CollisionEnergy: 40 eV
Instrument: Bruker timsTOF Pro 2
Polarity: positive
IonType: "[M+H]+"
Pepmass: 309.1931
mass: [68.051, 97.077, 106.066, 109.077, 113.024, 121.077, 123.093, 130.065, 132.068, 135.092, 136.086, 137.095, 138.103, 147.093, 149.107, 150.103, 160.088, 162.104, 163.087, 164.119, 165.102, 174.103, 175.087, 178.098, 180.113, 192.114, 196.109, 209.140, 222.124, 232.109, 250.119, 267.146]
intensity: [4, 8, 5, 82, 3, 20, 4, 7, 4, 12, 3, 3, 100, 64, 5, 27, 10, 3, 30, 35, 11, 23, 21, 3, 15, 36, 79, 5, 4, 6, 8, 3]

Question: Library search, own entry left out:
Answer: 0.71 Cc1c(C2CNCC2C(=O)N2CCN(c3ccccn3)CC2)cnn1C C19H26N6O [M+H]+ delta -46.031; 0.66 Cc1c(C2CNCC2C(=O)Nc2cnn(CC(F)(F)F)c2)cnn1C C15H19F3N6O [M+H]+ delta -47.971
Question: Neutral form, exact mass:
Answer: 308.1848
Question: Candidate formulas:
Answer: C15H24N4O3 (+3.2 ppm), C14H28O7 (+7.5 ppm), C10H22F2N8O (-8.6 ppm); 15 CHNOPSFCl formulas within 10 ppm
Question: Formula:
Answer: C15H24N4O3
Question: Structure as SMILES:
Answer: Cc1c(C2CN(C(=O)COC(C)C)CC2C(N)=O)cnn1C
